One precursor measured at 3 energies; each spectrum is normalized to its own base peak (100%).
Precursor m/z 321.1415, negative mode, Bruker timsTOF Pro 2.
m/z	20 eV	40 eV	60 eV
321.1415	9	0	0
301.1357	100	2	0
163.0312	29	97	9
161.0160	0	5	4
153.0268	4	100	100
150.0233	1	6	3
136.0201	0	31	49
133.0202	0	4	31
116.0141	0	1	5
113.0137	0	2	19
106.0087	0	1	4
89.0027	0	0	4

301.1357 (C17H18FN2O2-) is most intense at low collision energy but is overtaken by 153.0268 (C7H3F2N2-) at high collision energy.
adduct	[M-H]-
fragments	301.1357 C17H18FN2O2-; 153.0268 C7H3F2N2-; 133.0202 C7H2FN2-; 113.0137 C7HN2-
formula	C17H20F2N2O2
smiles	N#Cc1cc(F)c(NCC2CCC3(CCOCC3)C2O)c(F)c1
